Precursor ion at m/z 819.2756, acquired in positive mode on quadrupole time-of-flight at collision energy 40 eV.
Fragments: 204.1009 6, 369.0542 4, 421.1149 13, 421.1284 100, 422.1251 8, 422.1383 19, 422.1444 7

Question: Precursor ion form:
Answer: [2M+Na]+
Question: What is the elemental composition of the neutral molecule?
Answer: C20H22N4O3S
